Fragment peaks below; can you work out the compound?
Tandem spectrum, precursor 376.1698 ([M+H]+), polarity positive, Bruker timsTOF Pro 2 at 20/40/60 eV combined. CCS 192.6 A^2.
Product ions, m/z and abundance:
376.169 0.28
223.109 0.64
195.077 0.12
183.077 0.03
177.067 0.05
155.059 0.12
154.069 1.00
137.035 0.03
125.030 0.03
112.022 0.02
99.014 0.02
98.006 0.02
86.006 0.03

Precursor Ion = C19H26N3O3S+
Fragments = 223.109 C11H15N2O3+; 195.077 C9H11N2O3+; 154.069 C8H12NS+
Formula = C19H25N3O3S
Smiles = CCOC(=O)C1=C(C)N(C2CC2)C(=O)NC1c1cnc(C2CCCC2)s1
